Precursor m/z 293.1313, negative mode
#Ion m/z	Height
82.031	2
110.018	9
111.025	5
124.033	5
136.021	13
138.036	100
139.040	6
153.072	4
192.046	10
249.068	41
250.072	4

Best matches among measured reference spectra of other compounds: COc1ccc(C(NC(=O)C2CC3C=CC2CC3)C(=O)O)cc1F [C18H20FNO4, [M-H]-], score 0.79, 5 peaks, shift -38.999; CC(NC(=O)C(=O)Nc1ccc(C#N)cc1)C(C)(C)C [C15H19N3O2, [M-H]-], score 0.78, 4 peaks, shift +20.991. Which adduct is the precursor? [M-H]-. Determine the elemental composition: C15H19FN2O3. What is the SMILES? CC(C)Oc1ccc(CNC(=O)C2CCC(=O)N2)cc1F. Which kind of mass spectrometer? Bruker timsTOF Pro 2. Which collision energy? 40 eV. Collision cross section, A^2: 176.9.
